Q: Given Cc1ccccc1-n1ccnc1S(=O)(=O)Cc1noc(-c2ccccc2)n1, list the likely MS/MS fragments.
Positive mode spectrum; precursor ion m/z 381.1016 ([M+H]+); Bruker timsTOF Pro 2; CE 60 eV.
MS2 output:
strong (>30%): 77.0390 105.0342 117.0579 130.0659 157.0768 159.0926
medium (5-30%): 91.0548 103.0549 107.0502 116.0505 118.0656 129.0583 132.0812 156.0688 175.0330 187.0331
Ion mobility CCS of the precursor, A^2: 185.3
